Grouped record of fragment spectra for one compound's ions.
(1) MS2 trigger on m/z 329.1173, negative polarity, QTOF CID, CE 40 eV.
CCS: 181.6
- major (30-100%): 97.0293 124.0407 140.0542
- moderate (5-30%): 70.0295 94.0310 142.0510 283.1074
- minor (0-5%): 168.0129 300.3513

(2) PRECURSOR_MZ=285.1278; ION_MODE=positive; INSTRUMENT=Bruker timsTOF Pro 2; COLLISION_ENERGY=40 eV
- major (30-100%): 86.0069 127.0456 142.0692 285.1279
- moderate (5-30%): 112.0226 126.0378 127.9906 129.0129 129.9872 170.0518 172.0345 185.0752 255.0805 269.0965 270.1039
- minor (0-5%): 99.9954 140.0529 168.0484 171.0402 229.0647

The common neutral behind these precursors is 284.1191 from 329.1173 as [M+HCOO]-, 284.1205 from 285.1278 as [M+H]+.
formula: C13H20N2O3S
fragments: from the [M+H]+ precursor, 270.1039 C12H18N2O3S+; 185.0752 C8H13N2OS+; 142.0692 C7H12NS+; 127.0456 C6H9NS+; 86.0069 C3H4NS+
smiles: CC(C)(C)c1ncc(C(=O)NC2CC(O)C(O)C2)s1
